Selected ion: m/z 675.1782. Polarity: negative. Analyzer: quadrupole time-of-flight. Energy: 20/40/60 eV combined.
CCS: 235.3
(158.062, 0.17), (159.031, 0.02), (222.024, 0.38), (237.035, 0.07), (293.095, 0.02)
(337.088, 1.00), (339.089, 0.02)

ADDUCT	[2M-H]-
NEUTRAL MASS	338.0936
FORMULA	C15H18N2O5S
FRAGMENTS	222.024 C10H8NO3S-, 158.062 C10H8NO-
GROUPS	carboxylic acid, methoxy, sulfonamide, benzene ring, pyridine
SMILES	COc1ccc(S(=O)(=O)NC(C(=O)O)C(C)C)c2ncccc12
